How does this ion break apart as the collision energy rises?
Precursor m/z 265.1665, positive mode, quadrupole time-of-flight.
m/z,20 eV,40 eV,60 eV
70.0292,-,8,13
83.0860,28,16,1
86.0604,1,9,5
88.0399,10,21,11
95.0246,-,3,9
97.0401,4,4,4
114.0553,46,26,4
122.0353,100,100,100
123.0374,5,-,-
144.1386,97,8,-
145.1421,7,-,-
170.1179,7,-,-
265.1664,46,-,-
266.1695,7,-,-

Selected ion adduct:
[M+H]+
Assigned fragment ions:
144.1386 C8H18NO+; 122.0353 C5H4N3O+; 114.0553 C5H8NO2+; 88.0399 C3H6NO2+; 83.0860 C6H11+; 70.0292 C3H4NO+
Formula:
C13H20N4O2
Structure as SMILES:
CC(C)CC1COCCN1C(=O)Nc1ccnnc1
Name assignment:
3-(2-methylpropyl)-N-(pyridazin-4-yl)morpholine-4-carboxamide
